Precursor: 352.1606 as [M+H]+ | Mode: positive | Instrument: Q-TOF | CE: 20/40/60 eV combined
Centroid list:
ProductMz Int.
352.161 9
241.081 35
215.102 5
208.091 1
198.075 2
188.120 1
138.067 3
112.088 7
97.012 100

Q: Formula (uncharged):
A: C16H22FN5OS
Q: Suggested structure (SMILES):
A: c1ccn(CCNC(=O)NCC2CC(F)CN2Cc2cccs2)n1
